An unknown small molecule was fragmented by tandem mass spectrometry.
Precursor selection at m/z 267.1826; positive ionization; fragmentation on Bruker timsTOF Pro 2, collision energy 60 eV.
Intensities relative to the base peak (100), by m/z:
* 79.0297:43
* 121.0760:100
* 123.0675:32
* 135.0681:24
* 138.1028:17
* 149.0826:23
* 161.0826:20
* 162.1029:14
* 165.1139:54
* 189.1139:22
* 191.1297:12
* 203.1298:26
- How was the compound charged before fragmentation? [M+H]+
- Formula: C13H22N4O2
- Translate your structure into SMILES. COCCC(CO)Nc1cc(N2CCCC2)ncn1
- Name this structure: 4-methoxy-2-{[6-(pyrrolidin-1-yl)pyrimidin-4-yl]amino}butan-1-ol
